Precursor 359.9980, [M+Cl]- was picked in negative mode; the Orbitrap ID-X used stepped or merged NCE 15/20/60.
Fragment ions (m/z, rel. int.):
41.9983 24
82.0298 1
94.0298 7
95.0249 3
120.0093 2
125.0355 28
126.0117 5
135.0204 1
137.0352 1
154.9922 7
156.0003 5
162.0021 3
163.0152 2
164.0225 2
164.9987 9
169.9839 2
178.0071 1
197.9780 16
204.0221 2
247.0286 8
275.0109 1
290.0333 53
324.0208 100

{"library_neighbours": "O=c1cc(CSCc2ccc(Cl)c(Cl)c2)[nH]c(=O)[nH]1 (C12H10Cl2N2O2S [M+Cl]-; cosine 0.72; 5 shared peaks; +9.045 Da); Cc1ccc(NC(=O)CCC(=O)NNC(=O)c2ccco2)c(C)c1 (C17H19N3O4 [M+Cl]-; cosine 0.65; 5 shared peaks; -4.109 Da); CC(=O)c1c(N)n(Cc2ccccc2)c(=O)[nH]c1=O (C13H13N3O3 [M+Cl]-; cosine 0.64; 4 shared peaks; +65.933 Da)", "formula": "C13H12ClN3O3S", "smiles": "c1cc(NC(=O)CSCc2cc(=O)[nH]c(=O)[nH]2)ccc1Cl"}
